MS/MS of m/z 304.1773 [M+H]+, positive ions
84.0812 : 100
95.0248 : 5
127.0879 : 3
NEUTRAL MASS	303.1695
FORMULA	C15H21N5O2
SMILES	Cc1cc(CN(C)C(=O)c2ccn(C3CCCNC3)n2)no1
INSTRUMENT	Bruker timsTOF Pro 2
COLLISION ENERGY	40 eV
CCS	170.6
